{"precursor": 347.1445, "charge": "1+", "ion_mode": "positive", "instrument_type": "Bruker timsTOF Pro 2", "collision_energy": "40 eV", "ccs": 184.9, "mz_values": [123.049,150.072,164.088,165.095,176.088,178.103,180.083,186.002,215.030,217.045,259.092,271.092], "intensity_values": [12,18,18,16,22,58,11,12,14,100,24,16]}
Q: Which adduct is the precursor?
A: [M+H]+
Q: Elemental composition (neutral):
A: C15H23FN2O4S
Q: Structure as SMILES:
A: CNS(=O)(=O)c1ccc(N2CC(COC)OC(C)(C)C2)c(F)c1
